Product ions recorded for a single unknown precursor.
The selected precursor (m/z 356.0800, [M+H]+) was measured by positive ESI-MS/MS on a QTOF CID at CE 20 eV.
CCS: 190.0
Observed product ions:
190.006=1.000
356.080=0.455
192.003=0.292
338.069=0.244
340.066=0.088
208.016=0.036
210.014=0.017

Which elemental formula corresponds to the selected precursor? C18H15ClN3O3+
What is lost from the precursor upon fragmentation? H2O (water) to 338.069
Which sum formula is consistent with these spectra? C18H14ClN3O3
Index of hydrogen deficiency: 13
What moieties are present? amide, benzene ring, pyridine, aryl chloride
Which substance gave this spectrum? N-[4-(carbamoylmethoxy)phenyl]-6-chloroquinoline-8-carboxamide
Structure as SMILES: NC(=O)COc1ccc(NC(=O)c2cc(Cl)cc3cccnc23)cc1
